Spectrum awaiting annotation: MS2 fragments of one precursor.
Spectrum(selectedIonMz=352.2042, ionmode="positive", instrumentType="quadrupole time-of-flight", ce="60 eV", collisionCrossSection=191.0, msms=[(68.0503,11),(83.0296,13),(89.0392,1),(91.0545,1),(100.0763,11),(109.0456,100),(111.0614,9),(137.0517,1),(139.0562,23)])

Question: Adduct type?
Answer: [M+H]+
Question: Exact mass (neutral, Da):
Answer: 351.1958
Question: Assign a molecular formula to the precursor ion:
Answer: C18H27FN3O3+
Question: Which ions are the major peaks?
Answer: 139.0562 C8H8FO+, 109.0456 C7H6F+, 100.0763 C5H10NO+, 83.0296 C5H4F+, 68.0503 C4H6N+
Question: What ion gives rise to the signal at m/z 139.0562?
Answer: C8H8FO+
Question: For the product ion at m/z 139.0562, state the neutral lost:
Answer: C10H19N3O2
Question: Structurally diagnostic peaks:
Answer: 109.0456 = fluorobenzyl
Question: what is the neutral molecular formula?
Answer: C18H26FN3O3
Question: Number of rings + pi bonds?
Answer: 7
Question: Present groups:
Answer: amide; methoxy; secondary amine; tertiary amine; benzene ring; piperazine; pyrrolidine
Question: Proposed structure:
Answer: COc1ccc(F)cc1CN1CCN(C(=O)C2CC(OC)CN2)CC1
